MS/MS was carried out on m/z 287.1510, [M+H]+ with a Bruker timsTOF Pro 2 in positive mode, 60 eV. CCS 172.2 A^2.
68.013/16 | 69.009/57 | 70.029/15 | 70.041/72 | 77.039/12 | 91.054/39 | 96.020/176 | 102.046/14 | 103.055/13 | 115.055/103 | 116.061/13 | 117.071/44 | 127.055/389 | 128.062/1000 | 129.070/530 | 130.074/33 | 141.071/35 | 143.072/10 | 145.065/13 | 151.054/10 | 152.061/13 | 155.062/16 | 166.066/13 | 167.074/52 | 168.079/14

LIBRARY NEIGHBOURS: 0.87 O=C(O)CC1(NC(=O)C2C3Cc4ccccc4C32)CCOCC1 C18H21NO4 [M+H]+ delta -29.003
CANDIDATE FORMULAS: C12H19FN4O3 (-1.4 ppm), C7H20ClFN8O (+1.6 ppm), C15H18N4O2 (+2.6 ppm), C12H24F2O3S (+8.0 ppm), C12H22N4O2S (-9.2 ppm); 22 CHNOPSFCl formulas within 10 ppm
FORMULA: C15H18N4O2
FRAGMENTS: 129.070 C10H9+, 128.062 C10H8+, 127.055 C10H7+
DIAGNOSTIC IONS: 91.054 = benzyl/tropylium
RDBE: 9
SMILES: CCn1nncc1C(=O)NCC1(O)Cc2ccccc2C1
